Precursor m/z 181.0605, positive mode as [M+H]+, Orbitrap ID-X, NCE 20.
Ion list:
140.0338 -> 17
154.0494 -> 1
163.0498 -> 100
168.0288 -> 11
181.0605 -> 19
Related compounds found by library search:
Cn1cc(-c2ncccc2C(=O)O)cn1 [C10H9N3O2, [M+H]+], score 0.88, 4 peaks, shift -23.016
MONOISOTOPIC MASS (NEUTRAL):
180.0535
Candidate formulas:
C6H10F2N2S (-0.3 ppm), C8H8N2O3 (-1.5 ppm)
What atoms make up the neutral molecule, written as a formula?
C8H8N2O3
Assign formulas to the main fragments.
163.0498 C8H7N2O2+
Degree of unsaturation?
6
Identified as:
6-(methylcarbamoyl)pyridine-3-carboxylic acid
In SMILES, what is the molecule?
CNC(=O)c1ccc(C(=O)O)cn1
